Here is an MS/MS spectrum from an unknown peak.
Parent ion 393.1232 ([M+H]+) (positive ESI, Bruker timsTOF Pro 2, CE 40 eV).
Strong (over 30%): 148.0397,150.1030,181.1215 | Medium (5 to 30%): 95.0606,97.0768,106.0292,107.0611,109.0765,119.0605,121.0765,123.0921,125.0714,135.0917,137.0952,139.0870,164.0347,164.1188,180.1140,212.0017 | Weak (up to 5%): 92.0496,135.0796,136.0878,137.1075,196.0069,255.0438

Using [M+H]+, the arithmetic 393.1232 - 1.0073 gives 392.1159 Da for M.
10 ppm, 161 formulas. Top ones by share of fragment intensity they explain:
C17H17F5N2O3 0.0 ppm, 100%
C15H14F2N8O3 +0.6 ppm, 100%
C17H20N4O5S +1.2 ppm, 100%
C20H17ClN6O +1.8 ppm, 100%
Tie-break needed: C17H20N4O5S = C17H17F5N2O3 on fragment coverage. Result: C17H20N4O5S (+1.2 ppm, RDBE 10).
Peak-by-peak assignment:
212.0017 C8H6NO4S+, loss of C9H15N3O
150.1030 C8H12N3+, loss of C9H9NO5S
148.0397 C8H6NO2+, loss of C9H15N3O3S
123.0921 C7H11N2+, loss of C10H10N2O5S
109.0765 C6H9N2+, loss of C11H12N2O5S
Pieces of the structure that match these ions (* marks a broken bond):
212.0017 *S(=O)(=O)c1ccc2c(c1)NC(=O)CO2
148.0397 *c1ccc2c(c1)NC(=O)CO2
123.0921 *CC(*)c1cnn(CC)c1
109.0765 *C(*)c1cnn(CC)c1
Our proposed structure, CCn1cc(C2CN(S(=O)(=O)c3ccc4c(c3)NC(=O)CO4)CCO2)cn1, matches the formula C17H20N4O5S.
